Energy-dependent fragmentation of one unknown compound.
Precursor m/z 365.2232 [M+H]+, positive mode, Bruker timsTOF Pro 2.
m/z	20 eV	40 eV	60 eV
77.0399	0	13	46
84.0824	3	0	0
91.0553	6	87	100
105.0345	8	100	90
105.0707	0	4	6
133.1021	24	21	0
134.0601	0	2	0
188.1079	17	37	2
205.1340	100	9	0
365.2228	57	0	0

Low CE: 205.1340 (C12H17N2O+) most intense. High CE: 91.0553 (C7H7+) most intense.
fragments	205.1340 C12H17N2O+; 188.1079 C12H14NO+; 133.1021 C10H13+; 105.0345 C7H5O+; 91.0553 C7H7+; 77.0399 C6H5+
formula	C23H28N2O2
smiles	CC(C)C(C(=O)NC1CCN(C(=O)c2ccccc2)CC1)c1ccccc1
name	N-(1-benzoylpiperidin-4-yl)-3-methyl-2-phenylbutanamide
